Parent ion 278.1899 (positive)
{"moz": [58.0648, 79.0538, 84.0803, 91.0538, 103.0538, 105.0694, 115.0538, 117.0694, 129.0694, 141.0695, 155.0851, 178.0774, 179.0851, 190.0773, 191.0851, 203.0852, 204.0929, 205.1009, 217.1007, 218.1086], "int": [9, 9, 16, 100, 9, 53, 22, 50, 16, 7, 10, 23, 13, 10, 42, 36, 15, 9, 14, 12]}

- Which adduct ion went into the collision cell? [M+H]+
- Possible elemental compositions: C10H21F2N7 (-0.1 ppm), C12H27N3O2S (+0.8 ppm), C20H23N (-1.5 ppm)
- Formula: C20H23N
- Fragment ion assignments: 203.0852 C16H11+; 191.0851 C15H11+; 117.0694 C9H9+; 105.0694 C8H9+; 91.0538 C7H7+
- Class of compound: Benzenoids > Dibenzocycloheptenes
- Functional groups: tertiary amine; benzene ring
- Proposed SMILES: c12ccccc1C(=CCCN(C)C)c1ccccc1CC2
- Compound: amitriptyline
- MS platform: Orbitrap ID-X
- Which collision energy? NCE 60%
